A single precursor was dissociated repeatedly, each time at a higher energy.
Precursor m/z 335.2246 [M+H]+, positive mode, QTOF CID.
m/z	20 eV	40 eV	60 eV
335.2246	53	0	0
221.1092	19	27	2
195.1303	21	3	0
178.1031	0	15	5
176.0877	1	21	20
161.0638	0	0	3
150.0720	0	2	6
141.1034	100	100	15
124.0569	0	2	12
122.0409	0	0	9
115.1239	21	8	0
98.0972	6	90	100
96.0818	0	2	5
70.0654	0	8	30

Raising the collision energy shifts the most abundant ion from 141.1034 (C7H13N2O+) to 98.0972 (C6H12N+).
Main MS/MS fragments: 221.1092 C12H14FN2O+, 195.1303 C11H16FN2+, 178.1031 C11H13FN+, 176.0877 C11H11FN+, 141.1034 C7H13N2O+, 124.0569 C7H7FN+, 115.1239 C6H15N2+, 98.0972 C6H12N+
Chemical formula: C18H27FN4O
Inferred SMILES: CN1CCCC(NC(=O)NCC2CCN(c3ccc(F)cc3)C2)C1
